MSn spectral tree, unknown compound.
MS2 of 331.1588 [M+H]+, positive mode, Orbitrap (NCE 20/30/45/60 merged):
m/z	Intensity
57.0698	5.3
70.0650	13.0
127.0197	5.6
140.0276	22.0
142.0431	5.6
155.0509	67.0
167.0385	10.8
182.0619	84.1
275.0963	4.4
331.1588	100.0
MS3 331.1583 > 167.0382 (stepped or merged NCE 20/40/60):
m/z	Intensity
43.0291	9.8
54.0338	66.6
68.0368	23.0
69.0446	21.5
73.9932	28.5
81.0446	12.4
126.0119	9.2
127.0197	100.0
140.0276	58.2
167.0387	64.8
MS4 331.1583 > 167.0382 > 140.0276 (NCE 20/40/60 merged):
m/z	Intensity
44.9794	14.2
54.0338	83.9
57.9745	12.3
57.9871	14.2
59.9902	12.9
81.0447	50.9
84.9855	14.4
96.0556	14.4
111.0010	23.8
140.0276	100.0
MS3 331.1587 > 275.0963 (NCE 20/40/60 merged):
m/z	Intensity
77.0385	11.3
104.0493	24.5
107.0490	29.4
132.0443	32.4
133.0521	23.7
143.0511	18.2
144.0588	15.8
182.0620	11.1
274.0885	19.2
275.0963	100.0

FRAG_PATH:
C17H23N4OS+ -(C11H16O)-> C6H7N4S+ -(CHN)-> C5H6N3S+
C17H23N4OS+ -(C4H8)-> C13H15N4OS+
MolecularFormula: C17H22N4OS. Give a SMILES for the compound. CC(C)c1nnc2sc(COc3ccc(C(C)(C)C)cc3)nn12.
